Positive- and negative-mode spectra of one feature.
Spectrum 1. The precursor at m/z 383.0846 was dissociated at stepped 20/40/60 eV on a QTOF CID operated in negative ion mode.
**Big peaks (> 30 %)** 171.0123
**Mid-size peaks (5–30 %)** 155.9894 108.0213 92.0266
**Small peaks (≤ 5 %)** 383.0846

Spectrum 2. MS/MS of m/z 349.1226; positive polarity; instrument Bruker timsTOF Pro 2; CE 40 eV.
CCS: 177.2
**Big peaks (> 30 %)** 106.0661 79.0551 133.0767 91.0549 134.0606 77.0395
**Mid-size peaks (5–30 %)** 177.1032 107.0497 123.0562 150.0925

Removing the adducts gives 348.1152 from 383.0846 as [M+Cl]-; 348.1153 from 349.1226 as [M+H]+.
- Which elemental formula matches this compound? C17H20N2O4S
- Determine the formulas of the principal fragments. from the [M+Cl]- precursor, 171.0123 C7H7O3S-
- What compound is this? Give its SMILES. CS(=O)(=O)c1ccc(OCCNC(=O)C2(C#N)CC3(CC3)C2)cc1
